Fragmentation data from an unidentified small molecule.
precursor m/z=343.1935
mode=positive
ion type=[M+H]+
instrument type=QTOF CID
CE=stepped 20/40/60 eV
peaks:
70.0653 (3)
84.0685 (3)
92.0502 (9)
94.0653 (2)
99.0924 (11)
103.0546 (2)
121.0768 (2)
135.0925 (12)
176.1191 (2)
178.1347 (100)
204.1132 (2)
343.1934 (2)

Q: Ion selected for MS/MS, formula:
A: C19H24FN4O+
Q: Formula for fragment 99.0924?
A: C5H11N2+
Q: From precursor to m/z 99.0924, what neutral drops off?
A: C14H13FN2O
Q: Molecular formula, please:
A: C19H23FN4O
Q: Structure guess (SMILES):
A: O=C(NCCc1ccccc1F)N1CCN(Cc2ccccn2)CC1
Q: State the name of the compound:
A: N-[2-(2-fluorophenyl)ethyl]-4-[(pyridin-2-yl)methyl]piperazine-1-carboxamide
